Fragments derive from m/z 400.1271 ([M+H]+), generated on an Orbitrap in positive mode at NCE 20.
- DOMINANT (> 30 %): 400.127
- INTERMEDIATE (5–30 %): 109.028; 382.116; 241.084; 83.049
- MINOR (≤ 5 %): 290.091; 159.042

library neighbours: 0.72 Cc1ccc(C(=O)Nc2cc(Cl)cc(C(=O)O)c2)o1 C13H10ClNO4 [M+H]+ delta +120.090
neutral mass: 399.1195
formula: C21H16F3N3O2
smiles: Cc1occc1C(=O)Nc1nn(Cc2ccc(C(F)(F)F)cc2)c2ccccc12
name: NP-G2-044
